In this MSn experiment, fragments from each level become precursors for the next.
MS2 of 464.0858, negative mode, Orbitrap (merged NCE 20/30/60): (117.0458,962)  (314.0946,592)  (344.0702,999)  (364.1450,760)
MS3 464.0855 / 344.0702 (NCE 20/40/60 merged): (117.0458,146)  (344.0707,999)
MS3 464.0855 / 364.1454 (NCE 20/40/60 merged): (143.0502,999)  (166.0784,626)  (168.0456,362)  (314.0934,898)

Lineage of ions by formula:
C21H20ClFN3O4S-, minus ClHO2S gives C21H19FN3O2-
{"adduct": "[M+Cl]-", "formula": "C21H20FN3O4S", "smiles": "CCOc1ccc2ccccc2c1C(=O)Nc1cc2c(cc1F)N(C)S(=O)(=O)N2C"}
